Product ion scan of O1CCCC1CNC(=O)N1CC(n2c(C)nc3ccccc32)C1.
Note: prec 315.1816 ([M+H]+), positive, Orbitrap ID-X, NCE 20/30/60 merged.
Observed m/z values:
strong (>30%): 56.049 [C3H6N+] 315.182 [C17H23N4O2+]
medium (5-30%): 85.064 [C5H9O+] 133.076 [C8H9N2+] 143.073 [C10H9N+] 146.096 158.096 [C11H12N+] 160.112 186.091 228.102 259.180
weak (<5%): 67.054 [C5H7+] 95.012 [C5H3O2+] 162.066 232.108 287.177
